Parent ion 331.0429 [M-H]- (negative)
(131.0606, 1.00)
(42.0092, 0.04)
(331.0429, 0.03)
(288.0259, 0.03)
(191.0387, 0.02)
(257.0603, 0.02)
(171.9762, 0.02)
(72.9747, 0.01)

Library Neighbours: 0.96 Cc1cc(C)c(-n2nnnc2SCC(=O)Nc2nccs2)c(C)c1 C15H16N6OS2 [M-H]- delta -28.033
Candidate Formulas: C8H12F3N4O5P (+1.3 ppm), C13H6F6N4 (+1.5 ppm), C11H12N2O10 (+3.0 ppm), C13H12N6OS2 (-3.7 ppm), C9H14F6O4S (-4.6 ppm); 48 CHNOPSFCl formulas within 5 ppm
Formula: C13H12N6OS2
Precursor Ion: C13H11N6OS2-
Smiles: c1cc(C)ccc1-n1nnnc1SCC(=O)Nc1nccs1
Name: 2-{[1-(4-methylphenyl)-1H-tetraazol-5-yl]sulfanyl}-N-(1,3-thiazol-2-yl)acetamide
Instrument: Orbitrap ID-X
Collision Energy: NCE 20
